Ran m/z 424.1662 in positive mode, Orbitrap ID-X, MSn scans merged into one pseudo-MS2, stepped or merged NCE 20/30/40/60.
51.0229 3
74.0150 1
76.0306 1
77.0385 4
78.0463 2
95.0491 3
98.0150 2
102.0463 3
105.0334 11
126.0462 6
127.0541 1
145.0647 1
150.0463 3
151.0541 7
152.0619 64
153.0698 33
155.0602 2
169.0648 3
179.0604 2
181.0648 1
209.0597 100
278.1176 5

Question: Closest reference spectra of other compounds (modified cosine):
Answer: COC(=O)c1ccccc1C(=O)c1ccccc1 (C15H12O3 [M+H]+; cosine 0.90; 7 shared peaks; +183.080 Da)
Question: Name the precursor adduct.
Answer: [M+H]+
Question: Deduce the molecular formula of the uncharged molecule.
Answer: C26H21N3O3
Question: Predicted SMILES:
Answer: c1ccccc1C(=O)c1ccccc1C(=O)N1CCC(Oc2cnc3ccccc3n2)C1
